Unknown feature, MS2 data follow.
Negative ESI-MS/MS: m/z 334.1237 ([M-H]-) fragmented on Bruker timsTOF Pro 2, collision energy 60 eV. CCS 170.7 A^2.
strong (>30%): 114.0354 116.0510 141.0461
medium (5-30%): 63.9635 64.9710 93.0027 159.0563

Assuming [M-H]-, subtracting the adduct gives 334.1237 + 1.0073 = 335.1310 Da for the neutral.
Note: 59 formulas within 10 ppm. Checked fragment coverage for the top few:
C16H19ClFN5 -1.0 ppm, 87%
C14H15F2N7O +1.1 ppm, 87%
C16H21N3O3S +1.8 ppm, 100%
C17H14FN7 +4.5 ppm, 87%
C14H18FN7S -5.6 ppm, 87%
The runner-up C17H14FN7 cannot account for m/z 63.9635, which C16H21N3O3S explains as O2S-.
Chosen: C16H21N3O3S. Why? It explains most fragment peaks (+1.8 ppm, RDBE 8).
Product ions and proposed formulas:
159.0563 C9H7N2O-, loss of C7H13NO2S
141.0461 C9H5N2-, loss of C7H15NO3S
116.0510 C8H6N-, loss of C8H14N2O3S
114.0354 C8H4N-, loss of C8H16N2O3S
93.0027 C2H5O2S-, loss of C14H15N3O
64.9710 HO2S-, loss of C16H19N3O
63.9635 O2S-, loss of C16H20N3O
Fragment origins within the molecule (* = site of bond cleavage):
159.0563 *NC(=O)c1cccc2cc[nH]c12
116.0510 *c1cccc2cc[nH]c12
114.0354 *c1cccc2cc[nH]c12
93.0027 *CCS(*)(=O)=O
Solution: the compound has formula C16H21N3O3S and SMILES O=C(NCCS(=O)(=O)NCC1CCC1)c1cccc2cc[nH]c12.
